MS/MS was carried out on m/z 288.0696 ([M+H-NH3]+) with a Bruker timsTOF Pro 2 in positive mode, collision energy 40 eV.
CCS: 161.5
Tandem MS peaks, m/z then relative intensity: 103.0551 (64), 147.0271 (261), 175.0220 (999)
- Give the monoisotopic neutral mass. 304.0882
- Which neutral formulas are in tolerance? C15H13F5O (+0.7 ppm), C15H16N2O3S (+2.3 ppm), C16H9FN6 (+5.3 ppm), C13H13FN6S (-5.8 ppm), C10H22FO5PS (-6.9 ppm); 59 CHNOPSFCl formulas within 10 ppm
- Predicted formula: C15H16N2O3S
- Count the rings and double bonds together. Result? 9
- What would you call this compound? 4-(5-methyl-1-benzothiophene-2-carbonyl)morpholine-3-carboxamide
- Deduced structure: Cc1ccc2sc(C(=O)N3CCOCC3C(N)=O)cc2c1
